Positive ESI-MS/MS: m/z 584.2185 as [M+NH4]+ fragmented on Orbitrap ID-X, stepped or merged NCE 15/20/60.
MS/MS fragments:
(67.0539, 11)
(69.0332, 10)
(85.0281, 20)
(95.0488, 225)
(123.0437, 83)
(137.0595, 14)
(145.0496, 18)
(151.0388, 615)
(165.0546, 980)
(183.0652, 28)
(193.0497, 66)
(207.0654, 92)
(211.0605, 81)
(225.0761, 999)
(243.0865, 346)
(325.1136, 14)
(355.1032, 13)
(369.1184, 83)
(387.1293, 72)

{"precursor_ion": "C23H38NO16+", "formula": "C23H34O16", "rdbe": "7", "class": "Terpene glycosides", "smiles": "CC=C1C(OC2OC(CO)C(O)C(O)C2O)OC=C(C(=O)OC)C1CC(=O)OC1OC(CO)C(O)C(O)C1O", "name": "Methyl glucooleoside", "main_family": "Oleaceae"}
